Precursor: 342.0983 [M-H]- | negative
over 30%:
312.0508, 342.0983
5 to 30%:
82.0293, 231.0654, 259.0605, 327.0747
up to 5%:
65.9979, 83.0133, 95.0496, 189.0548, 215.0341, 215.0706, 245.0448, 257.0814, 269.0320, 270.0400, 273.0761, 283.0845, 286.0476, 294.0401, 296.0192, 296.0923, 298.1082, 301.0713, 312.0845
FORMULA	C18H17NO6
FRAGMENTS	327.0747 C17H13NO6-; 312.0508 C16H10NO6-; 286.0476 C15H10O6-; 259.0605 C14H11O5-; 231.0654 C13H11O4-; 82.0293 C4H4NO-
NEUTRAL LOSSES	CH3 (a methyl radical) to 327.0747
CLASS	Benzenoids / Benzene and substituted derivatives
GROUPS	ketone, phenol, benzene ring
SMILES	CC(=O)c1c(O)c(C)c(O)c2c1OC1=CC(=O)C(=C(C)N)C(=O)C12C
NAME	Usenamine A
REPORTED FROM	Dolichousnea longissima
INSTRUMENT	Orbitrap ID-X
COLLISION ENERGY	NCE 20/45/60 merged
